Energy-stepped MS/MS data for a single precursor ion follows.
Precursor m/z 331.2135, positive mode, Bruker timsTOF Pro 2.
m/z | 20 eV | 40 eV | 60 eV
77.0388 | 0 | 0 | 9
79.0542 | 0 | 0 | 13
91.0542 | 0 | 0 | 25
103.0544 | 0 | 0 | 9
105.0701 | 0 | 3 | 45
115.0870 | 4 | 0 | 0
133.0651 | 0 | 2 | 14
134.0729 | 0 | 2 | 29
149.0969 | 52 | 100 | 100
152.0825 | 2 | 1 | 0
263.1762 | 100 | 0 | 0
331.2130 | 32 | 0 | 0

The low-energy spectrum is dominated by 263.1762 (C15H23N2O2+), the high-energy spectrum by 149.0969 (C10H13O+).
ADDUCT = [M+H]+
FORMULA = C18H26N4O2
SMILES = N(C)(Cc1cc(C)c(OC)c(C)c1)C(=O)NCCCn1ccnc1
NAME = 3-[3-(1H-imidazol-1-yl)propyl]-1-[(4-methoxy-3,5-dimethylphenyl)methyl]-1-methylurea
